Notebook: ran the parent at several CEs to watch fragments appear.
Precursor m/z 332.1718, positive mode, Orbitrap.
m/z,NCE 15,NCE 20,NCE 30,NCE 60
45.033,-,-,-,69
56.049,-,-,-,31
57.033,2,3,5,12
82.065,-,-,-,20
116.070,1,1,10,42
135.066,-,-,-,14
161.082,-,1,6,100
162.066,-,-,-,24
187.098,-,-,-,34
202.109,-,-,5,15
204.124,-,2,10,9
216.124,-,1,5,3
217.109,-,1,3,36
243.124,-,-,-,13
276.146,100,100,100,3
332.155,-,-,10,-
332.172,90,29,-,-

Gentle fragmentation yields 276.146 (C13H18N5O2+) as the main ion, while stronger fragmentation makes 161.082 (C8H9N4+) the main ion.
How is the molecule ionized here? [M+H]+
Which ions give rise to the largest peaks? 276.146 C13H18N5O2+; 243.124 C13H15N4O+; 217.109 C11H13N4O+; 204.124 C10H14N5+; 202.109 C10H12N5+; 187.098 C10H11N4+; 162.066 C8H8N3O+; 161.082 C8H9N4+
Based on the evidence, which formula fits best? C16H21N5O3
Give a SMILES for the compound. CCc1nc(-c2ccc(N3CCN(C(=O)COC)CC3)nc2)no1
